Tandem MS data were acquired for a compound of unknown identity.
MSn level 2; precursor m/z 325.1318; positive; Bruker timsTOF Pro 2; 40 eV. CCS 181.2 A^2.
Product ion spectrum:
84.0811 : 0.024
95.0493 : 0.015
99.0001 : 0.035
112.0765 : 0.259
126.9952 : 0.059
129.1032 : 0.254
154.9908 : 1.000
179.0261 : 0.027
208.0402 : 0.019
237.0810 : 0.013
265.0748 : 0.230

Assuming [M+H]+, subtracting the adduct gives 325.1318 - 1.0073 = 324.1245 Da for the neutral.
Mass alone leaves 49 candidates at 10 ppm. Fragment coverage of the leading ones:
C16H21ClN2O3 +1.4 ppm, 97%
C15H21N2O4P +1.9 ppm, 97%
C11H22Cl2N6O +4.0 ppm, 94%
C10H16N10OS +4.9 ppm, 95%
No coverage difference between C16H21ClN2O3 and C15H21N2O4P was observed; formula = C16H21ClN2O3 (+1.4 ppm, RDBE 7).
Fragment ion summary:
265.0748 C13H14ClN2O2+, loss of C3H8O
154.9908 C7H4ClO2+, loss of C9H18N2O
129.1032 C6H13N2O+, loss of C10H9ClO2
126.9952 C6H4ClO+, loss of C10H18N2O2
112.0765 C6H10NO+, loss of C10H12ClNO2
99.0001 C5H4Cl+, loss of C11H18N2O3
Identified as CC(C)Oc1ccc(Cl)cc1C(=O)NCC1CCCC(=O)N1 (molecular formula C16H21ClN2O3).
